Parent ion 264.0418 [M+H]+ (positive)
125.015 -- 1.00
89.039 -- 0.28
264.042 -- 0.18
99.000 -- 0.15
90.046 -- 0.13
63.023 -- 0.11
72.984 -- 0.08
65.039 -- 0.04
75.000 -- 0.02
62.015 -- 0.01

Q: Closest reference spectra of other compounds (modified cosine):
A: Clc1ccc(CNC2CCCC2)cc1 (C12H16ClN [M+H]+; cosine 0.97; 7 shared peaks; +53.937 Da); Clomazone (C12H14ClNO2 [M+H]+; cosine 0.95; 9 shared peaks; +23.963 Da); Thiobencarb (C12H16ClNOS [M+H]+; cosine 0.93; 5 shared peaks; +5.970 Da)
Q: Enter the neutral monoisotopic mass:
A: 263.0349
Q: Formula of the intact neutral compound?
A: C13H10ClNO3
Q: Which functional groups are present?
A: carboxylic acid, benzene ring, pyridine, aryl chloride
Q: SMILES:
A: O=C(O)c1ccc(=O)n(Cc2ccccc2Cl)c1
Q: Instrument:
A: Orbitrap ID-X, MSn scans merged into one pseudo-MS2
Q: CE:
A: NCE 15/20/40/60 merged
